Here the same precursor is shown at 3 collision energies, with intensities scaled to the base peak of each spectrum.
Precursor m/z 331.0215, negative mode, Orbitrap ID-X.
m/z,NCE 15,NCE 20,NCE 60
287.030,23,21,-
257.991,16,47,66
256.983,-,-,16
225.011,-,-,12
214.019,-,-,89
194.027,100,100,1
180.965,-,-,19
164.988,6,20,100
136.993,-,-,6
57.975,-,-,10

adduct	[M-H]-
formula	C15H12N2O3S2
smiles	CCOc1ccc2nc(Sc3ncccc3C(=O)O)sc2c1
